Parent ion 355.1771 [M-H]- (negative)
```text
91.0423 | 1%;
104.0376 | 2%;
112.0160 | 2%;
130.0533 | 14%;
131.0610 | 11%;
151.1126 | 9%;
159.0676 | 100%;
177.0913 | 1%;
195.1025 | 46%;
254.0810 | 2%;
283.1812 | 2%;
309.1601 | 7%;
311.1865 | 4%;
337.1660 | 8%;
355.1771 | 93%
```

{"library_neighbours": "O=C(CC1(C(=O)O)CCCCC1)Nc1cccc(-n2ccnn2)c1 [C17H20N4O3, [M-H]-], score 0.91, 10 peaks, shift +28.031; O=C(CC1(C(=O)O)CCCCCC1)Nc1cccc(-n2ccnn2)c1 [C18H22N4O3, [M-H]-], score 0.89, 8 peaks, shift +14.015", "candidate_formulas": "C19H24N4O3 (-1.3 ppm), C15H32O7S (-7.0 ppm), C14H30ClFN4OS (+8.7 ppm), C15H30ClFN2O4 (-9.6 ppm); 53 CHNOPSFCl formulas within 10 ppm", "formula": "C19H24N4O3", "fragments": "195.1025 C11H15O3-, 159.0676 C8H7N4-, 151.1126 C10H15O-", "smiles": "CC(CC(=O)O)(C(=O)Nc1cccc(-n2ccnn2)c1)C1CCCCC1", "name": "3-cyclohexyl-3-methyl-3-{[3-(1H-1,2,3-triazol-1-yl)phenyl]carbamoyl}propanoic acid", "instrument": "Bruker timsTOF Pro 2", "collision_energy": "20/40/60 eV combined", "ccs": "189.8"}
